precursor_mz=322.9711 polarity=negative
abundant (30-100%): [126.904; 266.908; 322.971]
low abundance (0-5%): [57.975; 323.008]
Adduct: [M-H]-
Formula: C9H13IN2OS
Fragments: 266.908 C5H4IN2OS-; 126.904 I-
Neutral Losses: C4H8 (butene) to 266.908
Groups: thioether; pyrimidine
Smiles: CCCCSc1nc(=O)c(I)c(C)[nH]1
Instrument: Orbitrap ID-X
Collision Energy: NCE 20
